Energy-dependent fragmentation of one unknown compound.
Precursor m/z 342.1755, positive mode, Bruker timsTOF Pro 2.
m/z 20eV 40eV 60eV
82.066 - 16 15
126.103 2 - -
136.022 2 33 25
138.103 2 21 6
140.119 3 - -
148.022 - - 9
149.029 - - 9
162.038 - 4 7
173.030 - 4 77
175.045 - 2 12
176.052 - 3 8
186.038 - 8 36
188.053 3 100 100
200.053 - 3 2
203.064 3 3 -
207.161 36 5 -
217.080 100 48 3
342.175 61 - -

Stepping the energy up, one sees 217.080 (C12H13N2S+) lose its lead to 188.053 (C11H10NS+).
- Selected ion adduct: [M+H]+
- Annotate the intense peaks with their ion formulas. 217.080 C12H13N2S+, 207.161 C11H19N4+, 188.053 C11H10NS+, 186.038 C11H8NS+, 175.045 C10H9NS+, 173.030 C10H7NS+, 138.103 C7H12N3+, 136.022 C7H6NS+
- Provide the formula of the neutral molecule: C18H23N5S
- Write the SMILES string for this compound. CCCn1c(C)nnc1CN1CCCC1c1nc2ccccc2s1
- Which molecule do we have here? 2-{1-[(5-methyl-4-propyl-4H-1,2,4-triazol-3-yl)methyl]pyrrolidin-2-yl}-1,3-benzothiazole
